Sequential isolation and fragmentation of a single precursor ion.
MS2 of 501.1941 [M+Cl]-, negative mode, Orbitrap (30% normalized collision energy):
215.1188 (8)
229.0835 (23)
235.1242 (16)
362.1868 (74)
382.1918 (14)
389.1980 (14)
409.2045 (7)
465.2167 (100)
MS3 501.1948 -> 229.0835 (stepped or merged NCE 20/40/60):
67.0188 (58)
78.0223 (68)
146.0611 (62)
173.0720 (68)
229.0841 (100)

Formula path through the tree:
C23H27ClFN8O2- -(C13H18ClFN2O)-> C10H9N6O-
{"formula": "C23H27FN8O2", "smiles": "O=C(Nc1ccc(F)c(NC(=O)C2CCCCC2)c1)C1CCN(c2ccc3nnnn3n2)CC1"}
